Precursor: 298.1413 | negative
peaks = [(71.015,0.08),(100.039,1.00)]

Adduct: [M-H]-
Neutral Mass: 299.1481
Formula: C13H21N3O5
Fragments: 100.039 C4H6NO2-; 71.015 C3H3O2-
Smiles: CCOC(=O)N1CCC(NC(=O)N2CC(C(=O)O)C2)CC1
Name: 1-{[1-(ethoxycarbonyl)piperidin-4-yl]carbamoyl}azetidine-3-carboxylic acid
Instrument: Bruker timsTOF Pro 2
Collision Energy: 20 eV
Ccs: 190.4
